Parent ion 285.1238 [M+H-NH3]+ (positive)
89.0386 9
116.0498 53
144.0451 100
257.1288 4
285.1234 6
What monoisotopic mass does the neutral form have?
301.1426
Formula:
C16H19N3O3
Structural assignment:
NC(=O)C1(CNC(=O)c2ccc3cc[nH]c3c2)CCOCC1
Which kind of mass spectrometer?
Bruker timsTOF Pro 2
Which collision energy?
stepped 20/40/60 eV
Collision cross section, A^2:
165.8
